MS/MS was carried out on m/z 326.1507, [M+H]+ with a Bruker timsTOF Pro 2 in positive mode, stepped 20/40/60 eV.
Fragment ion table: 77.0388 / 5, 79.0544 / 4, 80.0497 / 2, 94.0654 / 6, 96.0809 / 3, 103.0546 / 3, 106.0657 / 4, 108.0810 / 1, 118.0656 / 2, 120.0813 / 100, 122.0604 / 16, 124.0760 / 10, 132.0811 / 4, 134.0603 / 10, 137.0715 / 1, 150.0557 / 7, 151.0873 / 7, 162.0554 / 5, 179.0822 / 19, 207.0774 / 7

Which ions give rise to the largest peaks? 207.0774 C10H11N2O3+; 179.0822 C9H11N2O2+; 151.0873 C8H11N2O+; 150.0557 C8H8NO2+; 134.0603 C8H8NO+; 124.0760 C7H10NO+; 122.0604 C7H8NO+; 120.0813 C8H10N+
Interpret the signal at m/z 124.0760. C7H10NO+
Q: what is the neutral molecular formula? C18H19N3O3
Give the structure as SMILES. O=C(NCC(=O)N1CCc2ccccc21)c1noc2c1CCCC2
